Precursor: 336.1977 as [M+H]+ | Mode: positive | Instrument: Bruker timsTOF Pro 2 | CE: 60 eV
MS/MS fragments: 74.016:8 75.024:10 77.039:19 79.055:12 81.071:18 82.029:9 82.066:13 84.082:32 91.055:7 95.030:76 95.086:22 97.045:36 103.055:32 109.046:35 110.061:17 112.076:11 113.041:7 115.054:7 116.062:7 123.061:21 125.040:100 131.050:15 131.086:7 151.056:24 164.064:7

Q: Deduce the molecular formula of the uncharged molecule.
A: C19H26FNO3
Q: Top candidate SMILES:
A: O=C(CC1CCCCC1O)N1CCC(Oc2ccccc2F)CC1
